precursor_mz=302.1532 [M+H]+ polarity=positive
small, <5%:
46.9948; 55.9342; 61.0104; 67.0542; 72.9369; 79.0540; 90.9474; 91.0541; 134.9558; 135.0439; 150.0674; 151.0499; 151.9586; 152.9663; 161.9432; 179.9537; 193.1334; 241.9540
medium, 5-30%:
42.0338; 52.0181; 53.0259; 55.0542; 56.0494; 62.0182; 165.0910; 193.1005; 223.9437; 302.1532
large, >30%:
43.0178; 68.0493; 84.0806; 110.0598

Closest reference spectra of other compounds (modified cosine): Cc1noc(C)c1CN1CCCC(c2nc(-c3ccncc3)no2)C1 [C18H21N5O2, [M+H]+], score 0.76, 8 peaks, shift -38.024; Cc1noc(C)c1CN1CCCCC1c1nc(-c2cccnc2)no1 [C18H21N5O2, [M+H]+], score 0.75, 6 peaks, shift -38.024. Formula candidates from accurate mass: C13H23N3O3S (-0.3 ppm), C16H19F4N (+1.9 ppm), C10H21F2N3O5 (+3.3 ppm); 15 CHNOPSFCl formulas within 5 ppm. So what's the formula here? C13H23N3O3S. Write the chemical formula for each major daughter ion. 110.0598 C6H8NO+, 84.0806 C5H10N+, 68.0493 C4H6N+. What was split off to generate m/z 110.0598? C7H16N2O2S. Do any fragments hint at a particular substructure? 84.0806 = tetrahydropyridinium (piperidine type). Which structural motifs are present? tertiary amine, sulfonamide, piperidine. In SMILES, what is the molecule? Cc1noc(C)c1CN1CCCC(N(C)S(C)(=O)=O)C1. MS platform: Orbitrap ID-X, MSn scans merged into one pseudo-MS2. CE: merged NCE 20/30/40/60.
